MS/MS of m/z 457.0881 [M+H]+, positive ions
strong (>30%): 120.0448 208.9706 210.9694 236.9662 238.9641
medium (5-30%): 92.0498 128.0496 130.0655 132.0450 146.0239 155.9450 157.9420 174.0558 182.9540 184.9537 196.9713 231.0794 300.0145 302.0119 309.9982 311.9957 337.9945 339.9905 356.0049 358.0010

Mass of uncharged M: 456.0797. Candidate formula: C21H21BrN4O3. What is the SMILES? O=C(NCC1CCCO1)c1ccccc1NCc1cc(=O)n2cc(Br)ccc2n1. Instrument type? Bruker timsTOF Pro 2. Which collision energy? 60 eV. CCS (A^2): 203.3.
